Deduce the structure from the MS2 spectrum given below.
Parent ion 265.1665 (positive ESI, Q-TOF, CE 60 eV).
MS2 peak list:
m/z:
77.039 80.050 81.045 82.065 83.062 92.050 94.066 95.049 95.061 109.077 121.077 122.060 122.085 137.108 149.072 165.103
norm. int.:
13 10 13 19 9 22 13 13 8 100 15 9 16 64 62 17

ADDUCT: [M+H]+
FORMULA: C13H20N4O2
GROUPS: urea
SMILES: CCc1n[nH]c(=O)c(CNC(=O)NC2CC2)c1CC
